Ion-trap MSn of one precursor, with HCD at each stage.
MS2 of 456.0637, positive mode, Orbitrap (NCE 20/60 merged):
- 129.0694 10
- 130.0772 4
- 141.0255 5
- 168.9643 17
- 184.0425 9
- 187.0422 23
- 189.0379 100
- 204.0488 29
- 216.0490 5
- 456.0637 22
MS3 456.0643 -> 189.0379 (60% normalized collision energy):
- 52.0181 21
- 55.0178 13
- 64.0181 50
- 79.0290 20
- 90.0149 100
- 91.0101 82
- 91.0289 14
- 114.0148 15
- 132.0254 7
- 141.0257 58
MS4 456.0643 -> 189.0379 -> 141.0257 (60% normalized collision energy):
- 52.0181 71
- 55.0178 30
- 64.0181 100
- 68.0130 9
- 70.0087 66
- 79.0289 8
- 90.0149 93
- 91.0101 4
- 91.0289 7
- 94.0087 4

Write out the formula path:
C18H18BrF3N5O+ -(C12H14BrNO)-> C6H4F3N4+ -(FHN2)-> C6H3F2N2+
PRECURSOR_TYPE: [M+H]+. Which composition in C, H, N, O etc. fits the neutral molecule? C18H17BrF3N5O. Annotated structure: FC(F)(F)c1nnc2ccc(NCC3(c4cccc(Br)c4)CCOCC3)nn12.
